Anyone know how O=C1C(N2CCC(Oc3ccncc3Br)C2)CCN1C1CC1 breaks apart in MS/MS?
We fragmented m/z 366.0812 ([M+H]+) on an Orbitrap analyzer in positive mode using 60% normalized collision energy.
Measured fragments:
Product m/z    I(rel)
=============================
56.049         2
68.049         7
69.057         7
69.070         3
70.065         60
82.065         3
94.065         2
96.081         100
97.089         2
98.096         23
108.081        7
165.139        5
193.134        15
269.029        3
